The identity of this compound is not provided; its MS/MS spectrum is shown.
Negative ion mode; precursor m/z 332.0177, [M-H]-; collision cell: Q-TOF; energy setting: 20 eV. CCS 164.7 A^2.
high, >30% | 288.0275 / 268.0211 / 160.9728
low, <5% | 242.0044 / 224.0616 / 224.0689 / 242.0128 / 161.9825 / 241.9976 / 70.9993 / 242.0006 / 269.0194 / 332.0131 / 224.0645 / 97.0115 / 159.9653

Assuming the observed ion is [M-H]-, M is 332.0177 + 1.0073 = 333.0250 Da.
95 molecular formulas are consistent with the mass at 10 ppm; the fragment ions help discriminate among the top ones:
C11H12FN3O4S2 -1.0 ppm, 99%
C14H11N3O3S2 +2.4 ppm, 98%
C12H16NO4PS2 -2.6 ppm, 98%
C10H10F2N5O2PS -3.3 ppm, 99%
Rather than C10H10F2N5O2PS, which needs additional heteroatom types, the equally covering C11H12FN3O4S2 is selected (-1.0 ppm, RDBE 7).
Taking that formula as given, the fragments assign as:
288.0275 C10H11FN3O2S2-, loss of carbon dioxide (CO2)
268.0211 C10H10N3O2S2-, loss of CHFO2
160.9728 C5H5O2S2-, loss of C6H6FN3O2
Substructures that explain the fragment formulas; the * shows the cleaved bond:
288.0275 *c1sc(S(=O)(=O)Nc2cnn(CCF)c2)cc1C
268.0211 *CCn1cc(NS(=O)(=O)c2cc(C)c(*)s2)cn1
160.9728 *c1sc(S(*)(=O)=O)cc1C
Matched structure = 5-{[1-(2-fluoroethyl)-1H-pyrazol-4-yl]sulfamoyl}-3-methylthiophene-2-carboxylic acid, C11H12FN3O4S2, Cc1cc(S(=O)(=O)Nc2cnn(CCF)c2)sc1C(=O)O
